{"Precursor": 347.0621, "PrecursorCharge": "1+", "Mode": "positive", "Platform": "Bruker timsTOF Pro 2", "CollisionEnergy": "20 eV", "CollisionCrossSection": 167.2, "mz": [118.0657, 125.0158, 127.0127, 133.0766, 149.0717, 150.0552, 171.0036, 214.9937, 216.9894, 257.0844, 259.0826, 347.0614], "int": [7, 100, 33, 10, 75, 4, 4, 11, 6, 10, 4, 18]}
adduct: [M+H]+
formula: C17H15ClN2O2S
rdbe: 11
groups: benzene ring, aryl chloride
smiles: Cc1ccccc1-c1noc(CS(=O)Cc2cccc(Cl)c2)n1
